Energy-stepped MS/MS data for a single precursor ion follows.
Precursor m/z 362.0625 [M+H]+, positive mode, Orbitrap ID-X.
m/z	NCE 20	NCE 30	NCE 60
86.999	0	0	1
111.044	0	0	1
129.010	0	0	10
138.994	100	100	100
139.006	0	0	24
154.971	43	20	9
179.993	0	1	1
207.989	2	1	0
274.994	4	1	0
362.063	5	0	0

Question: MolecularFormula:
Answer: C18H16ClNO3S
Question: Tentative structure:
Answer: C1COCCN1C(=S)c1ccccc1OC(=O)c1ccc(Cl)cc1
Question: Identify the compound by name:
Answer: 2-(4-morpholinylcarbothioyl)phenyl 4-chlorobenzoate
